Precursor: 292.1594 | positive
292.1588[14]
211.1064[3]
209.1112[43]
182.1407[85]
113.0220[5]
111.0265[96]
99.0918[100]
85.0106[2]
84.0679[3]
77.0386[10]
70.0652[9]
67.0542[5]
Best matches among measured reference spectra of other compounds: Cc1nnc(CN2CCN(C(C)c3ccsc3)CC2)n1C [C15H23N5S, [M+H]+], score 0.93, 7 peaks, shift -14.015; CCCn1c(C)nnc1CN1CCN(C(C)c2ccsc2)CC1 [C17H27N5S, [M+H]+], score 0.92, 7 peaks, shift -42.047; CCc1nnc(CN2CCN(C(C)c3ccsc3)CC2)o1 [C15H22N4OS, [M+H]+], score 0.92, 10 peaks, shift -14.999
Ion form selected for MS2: [M+H]+
Formulas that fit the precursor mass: C15H27Cl2N (+0.2 ppm), C14H21N5S (+1.2 ppm), C12H23FN3O2P (+3.2 ppm), C11H19F2N5O2 (+5.0 ppm); 15 CHNOPSFCl formulas within 10 ppm
What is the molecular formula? C14H21N5S
Determine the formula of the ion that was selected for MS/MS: C14H22N5S+
Assign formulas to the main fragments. 209.1112 C11H17N2S+; 182.1407 C8H16N5+; 111.0265 C6H7S+; 99.0918 C5H11N2+; 70.0652 C4H8N+
Which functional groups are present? tertiary amine; piperazine; thiophene
Any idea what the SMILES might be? CC(c1ccsc1)N1CCN(Cc2nncn2C)CC1
Name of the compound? 1-[(4-methyl-4H-1,2,4-triazol-3-yl)methyl]-4-[1-(thiophen-3-yl)ethyl]piperazine
Instrument: Bruker timsTOF Pro 2
Collision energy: stepped 20/40/60 eV
CCS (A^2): 163.2
